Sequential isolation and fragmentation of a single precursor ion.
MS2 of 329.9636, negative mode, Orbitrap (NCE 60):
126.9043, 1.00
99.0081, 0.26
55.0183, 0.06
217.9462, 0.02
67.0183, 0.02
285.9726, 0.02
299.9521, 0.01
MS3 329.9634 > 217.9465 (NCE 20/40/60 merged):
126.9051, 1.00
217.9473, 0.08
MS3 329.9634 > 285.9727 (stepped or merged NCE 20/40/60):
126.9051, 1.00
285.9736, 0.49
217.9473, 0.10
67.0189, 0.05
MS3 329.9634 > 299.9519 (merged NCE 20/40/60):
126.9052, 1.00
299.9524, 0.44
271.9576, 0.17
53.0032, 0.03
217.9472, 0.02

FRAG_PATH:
C11H9INO3- -(C5H4O3)-> C6H5IN-
C11H9INO3- -(CO2)-> C10H9INO-
C11H9INO3- -(CH2O)-> C10H7INO2-
- Which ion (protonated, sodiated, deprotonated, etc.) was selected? [M-H]-
- Elemental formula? C11H10INO3
- Structure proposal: O=C(O)C1CC(=O)N(c2ccc(I)cc2)C1
